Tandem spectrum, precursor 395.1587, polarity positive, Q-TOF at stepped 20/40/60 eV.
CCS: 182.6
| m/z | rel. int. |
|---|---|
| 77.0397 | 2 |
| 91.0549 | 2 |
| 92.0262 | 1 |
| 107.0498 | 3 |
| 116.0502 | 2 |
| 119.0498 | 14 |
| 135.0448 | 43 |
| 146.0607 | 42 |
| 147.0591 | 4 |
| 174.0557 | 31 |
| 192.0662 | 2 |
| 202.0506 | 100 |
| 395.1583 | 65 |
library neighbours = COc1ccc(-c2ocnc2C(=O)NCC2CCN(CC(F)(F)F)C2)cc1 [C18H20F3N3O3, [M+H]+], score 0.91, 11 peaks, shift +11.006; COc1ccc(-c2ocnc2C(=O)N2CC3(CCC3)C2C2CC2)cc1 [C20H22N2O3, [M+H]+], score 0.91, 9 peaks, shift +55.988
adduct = [M+H]+
formula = C20H21F3N2O3
fragments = 202.0506 C11H8NO3+
smiles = COc1ccc(-c2ocnc2C(=O)N2CCC(C(F)(F)F)C3(CCC3)C2)cc1
